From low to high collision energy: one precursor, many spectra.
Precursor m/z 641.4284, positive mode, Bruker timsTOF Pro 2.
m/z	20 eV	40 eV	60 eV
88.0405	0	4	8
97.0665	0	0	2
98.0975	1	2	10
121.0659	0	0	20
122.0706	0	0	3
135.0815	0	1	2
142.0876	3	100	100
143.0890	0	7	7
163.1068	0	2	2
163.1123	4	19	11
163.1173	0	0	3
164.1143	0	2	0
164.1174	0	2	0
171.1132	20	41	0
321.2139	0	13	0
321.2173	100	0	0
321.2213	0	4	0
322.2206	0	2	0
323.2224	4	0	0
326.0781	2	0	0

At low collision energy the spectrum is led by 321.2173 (C18H29N2O3+); at high energy, 142.0876 (C7H12NO2+) takes over.
Precursor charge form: [2M+H]+. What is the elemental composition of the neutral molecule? C18H28N2O3. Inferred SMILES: CCCOc1ccc(CNC(=O)N2CCCC(CO)C2)c(C)c1.
